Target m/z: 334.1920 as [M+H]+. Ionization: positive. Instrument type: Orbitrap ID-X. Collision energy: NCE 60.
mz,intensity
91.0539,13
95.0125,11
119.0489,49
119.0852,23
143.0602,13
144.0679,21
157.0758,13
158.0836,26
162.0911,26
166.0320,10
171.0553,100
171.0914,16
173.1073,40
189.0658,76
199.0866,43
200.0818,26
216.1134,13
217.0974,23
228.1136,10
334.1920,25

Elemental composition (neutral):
C21H23N3O
Resolved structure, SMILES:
CCn1cc(-c2ccncc2)cc1C(=O)NCc1cc(C)ccc1C
Molecule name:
N-[(2,5-DIMETHYLPHENYL)METHYL]-1-ETHYL-4-(PYRIDIN-4-YL)-1H-PYRROLE-2-CARBOXAMIDE
